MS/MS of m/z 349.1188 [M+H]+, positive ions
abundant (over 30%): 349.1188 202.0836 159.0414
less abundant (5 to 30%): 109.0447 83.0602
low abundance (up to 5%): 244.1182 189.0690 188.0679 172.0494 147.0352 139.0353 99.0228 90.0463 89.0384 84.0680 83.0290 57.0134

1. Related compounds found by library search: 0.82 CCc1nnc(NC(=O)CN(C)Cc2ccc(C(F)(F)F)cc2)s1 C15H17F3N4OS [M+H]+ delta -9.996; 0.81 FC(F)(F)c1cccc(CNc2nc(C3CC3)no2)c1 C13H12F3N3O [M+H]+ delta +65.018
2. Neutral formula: C15H19F3N2O2S
3. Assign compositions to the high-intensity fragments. 202.0836 C10H11F3N+, 159.0414 C8H6F3+, 109.0447 C7H6F+, 84.0680 C4H8N2+, 83.0602 C4H7N2+
4. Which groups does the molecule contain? tertiary amine; sulfonamide; benzene ring; piperazine; trifluoromethyl
5. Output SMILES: N1(Cc2cccc(C(F)(F)F)c2)CCN(S(=O)(=O)C2CC2)CC1
6. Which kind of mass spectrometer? Orbitrap ID-X, MSn scans merged into one pseudo-MS2
7. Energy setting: merged NCE 15/20/40/45/60
